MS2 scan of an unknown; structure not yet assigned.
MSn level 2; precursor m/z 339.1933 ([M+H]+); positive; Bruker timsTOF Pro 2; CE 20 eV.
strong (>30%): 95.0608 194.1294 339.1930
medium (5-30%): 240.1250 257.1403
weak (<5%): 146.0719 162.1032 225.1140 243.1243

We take [M+H]+, so the intact neutral weighs 339.1933 - 1.0073 = 338.1860 Da.
Formula: C18H22N6O, +1.5 ppm, RDBE 11 (one of 36 candidates at 10 ppm).
Which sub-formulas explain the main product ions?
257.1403 C14H17N4O+, loss of C4H6N2
240.1250 C13H14N5+, loss of C5H9NO
194.1294 C10H16N3O+, loss of C8H7N3
146.0719 C8H8N3+, loss of C10H15N3O
95.0608 C5H7N2+, loss of C13H16N4O
For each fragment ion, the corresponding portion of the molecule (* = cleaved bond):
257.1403 *CN1CC(OC)CC1c1nc(-c2cccnc2)c[nH]1
194.1294 *C1CC(OC)CN1Cc1cnn(C)c1
146.0719 *c1nc(-c2cccnc2)c[nH]1
95.0608 *Cc1cnn(C)c1
Formula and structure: C18H22N6O; COC1CC(c2nc(-c3cccnc3)c[nH]2)N(Cc2cnn(C)c2)C1
